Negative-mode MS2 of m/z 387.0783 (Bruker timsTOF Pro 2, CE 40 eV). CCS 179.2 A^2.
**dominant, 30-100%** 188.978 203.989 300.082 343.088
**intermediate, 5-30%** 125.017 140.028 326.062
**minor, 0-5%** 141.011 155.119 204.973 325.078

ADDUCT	[M-H]-
FORMULA	C16H21ClN2O5S
SMILES	Cc1c(C(=O)O)cc(Cl)cc1S(=O)(=O)N1CCCC(CC(N)=O)CC1
